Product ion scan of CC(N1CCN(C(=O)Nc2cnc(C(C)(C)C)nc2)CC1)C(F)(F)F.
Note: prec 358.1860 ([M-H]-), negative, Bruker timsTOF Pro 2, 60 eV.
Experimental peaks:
m/z;int
68.996;0.21
75.006;0.22
133.029;0.15
135.080;0.32
150.104;1.00
160.051;0.52
161.059;0.38
176.082;0.51
